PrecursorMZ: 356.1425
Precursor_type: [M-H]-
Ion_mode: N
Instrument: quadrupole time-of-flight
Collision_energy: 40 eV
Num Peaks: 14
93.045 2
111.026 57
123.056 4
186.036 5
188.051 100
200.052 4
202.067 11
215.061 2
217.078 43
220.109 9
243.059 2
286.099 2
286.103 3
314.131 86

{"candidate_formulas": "C19H20FN3O3 (+2.5 ppm), C17H17F2N7 (-4.4 ppm), C15H29Cl2NO4 (+6.8 ppm); 67 CHNOPSFCl formulas within 10 ppm", "formula": "C19H20FN3O3", "precursor_ion": "C19H19FN3O3-", "fragments": "314.131 C17H17FN3O2-; 217.078 C12H10FN2O-; 202.067 C12H9FNO-; 188.051 C11H7FNO-; 111.026 C6H4FO-", "smiles": "CC(=O)N1CCCC1C(=O)NCc1ccnc(Oc2ccc(F)cc2)c1"}
